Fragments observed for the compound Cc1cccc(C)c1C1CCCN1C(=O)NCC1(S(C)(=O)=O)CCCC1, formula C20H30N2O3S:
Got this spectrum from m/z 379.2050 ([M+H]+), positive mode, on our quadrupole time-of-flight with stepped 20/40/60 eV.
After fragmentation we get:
MEDIUM (5 to 30%):
105.070	185.097	131.086	129.070	174.128	98.097	117.070	81.071	299.213	91.055	157.101
LARGE (over 30%):
379.206	133.065	159.117	70.066	273.128	119.086	178.090	202.123	144.094
